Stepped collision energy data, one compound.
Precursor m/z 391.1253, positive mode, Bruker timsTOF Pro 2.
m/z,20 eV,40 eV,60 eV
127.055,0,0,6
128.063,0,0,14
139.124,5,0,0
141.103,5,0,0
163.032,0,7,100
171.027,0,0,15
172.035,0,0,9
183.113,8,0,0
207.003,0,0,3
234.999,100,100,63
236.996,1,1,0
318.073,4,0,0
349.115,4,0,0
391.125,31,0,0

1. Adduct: [M+H]+
2. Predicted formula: C20H23ClN2O2S
3. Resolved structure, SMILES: CC(=O)N(C)C1CCN(C(=O)c2cc(C)c(-c3cccc(Cl)c3)s2)CC1
